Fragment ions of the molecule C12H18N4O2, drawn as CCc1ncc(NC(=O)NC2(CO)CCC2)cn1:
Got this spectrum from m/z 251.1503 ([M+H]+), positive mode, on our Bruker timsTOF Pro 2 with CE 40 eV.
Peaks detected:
**s, over 30%** 124.0873 [C6H10N3+], 150.0667 [C7H8N3O+]
**m, 5 to 30%** 95.0607 [C5H7N2+], 97.0764 [C5H9N2+], 107.0606 [C6H7N2+], 109.0638, 122.0716 [C6H8N3+], 135.0432
CCS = 160.6
